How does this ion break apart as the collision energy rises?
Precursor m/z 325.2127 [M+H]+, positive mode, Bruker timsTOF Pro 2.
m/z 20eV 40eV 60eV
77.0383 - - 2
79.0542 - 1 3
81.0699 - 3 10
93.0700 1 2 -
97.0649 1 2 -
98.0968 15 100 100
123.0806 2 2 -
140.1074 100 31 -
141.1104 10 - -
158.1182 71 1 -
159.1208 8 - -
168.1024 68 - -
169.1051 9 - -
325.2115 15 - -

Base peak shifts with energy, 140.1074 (C8H14NO+) first, then 98.0968 (C6H12N+) at the top of the ramp.
FRAGMENTS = 168.1024 C9H14NO2+; 158.1182 C8H16NO2+; 140.1074 C8H14NO+; 98.0968 C6H12N+
FORMULA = C17H28N2O4
SMILES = CC(=O)NC1(C(=O)NC2CC(O)C23CCOCC3)CCCCC1
